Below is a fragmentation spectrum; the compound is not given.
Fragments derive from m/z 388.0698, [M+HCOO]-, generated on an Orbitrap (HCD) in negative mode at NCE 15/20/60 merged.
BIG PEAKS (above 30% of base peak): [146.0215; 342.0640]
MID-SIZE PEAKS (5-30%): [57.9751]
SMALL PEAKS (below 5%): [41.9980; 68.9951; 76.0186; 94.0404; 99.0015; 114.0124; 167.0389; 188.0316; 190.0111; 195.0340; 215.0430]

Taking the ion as [M+HCOO]-, the neutral mass is 388.0698 - 44.9982 = 343.0716 Da.
Taking C13H12F3N5OS from the 48 candidates at 5 ppm (+0.4 ppm error, RDBE 9).
Sub-formulas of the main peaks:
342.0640 C13H11F3N5OS-, loss of formic acid from the adduct (CH2O2)
68.9951 CF3-, loss of C13H13N5O3S
41.9980 CNO-, loss of C13H13F3N4O2S; cyanate
Note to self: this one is C1(NC(=O)c2ccc(C(F)(F)F)nc2)CN(c2nnc(C)s2)C1, C13H12F3N5OS.
